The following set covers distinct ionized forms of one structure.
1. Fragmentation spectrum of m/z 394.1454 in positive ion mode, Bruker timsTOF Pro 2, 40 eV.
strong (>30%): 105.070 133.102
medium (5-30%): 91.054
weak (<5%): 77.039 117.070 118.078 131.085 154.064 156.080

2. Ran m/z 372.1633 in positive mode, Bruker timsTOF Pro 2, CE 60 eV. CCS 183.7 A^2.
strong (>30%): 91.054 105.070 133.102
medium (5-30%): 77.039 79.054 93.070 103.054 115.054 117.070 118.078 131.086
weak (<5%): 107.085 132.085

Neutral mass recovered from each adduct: 371.1562 from 394.1454 as [M+Na]+; 371.1560 from 372.1633 as [M+H]+.
Formula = C21H25NO3S
Fragments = from the [M+Na]+ precursor, 133.102 C10H13+; 131.085 C10H11+; 118.078 C9H10+; 105.070 C8H9+; 91.054 C7H7+
Smiles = CC(C)c1ccc(CS(=O)(=O)CC(=O)N2CCc3ccccc3C2)cc1
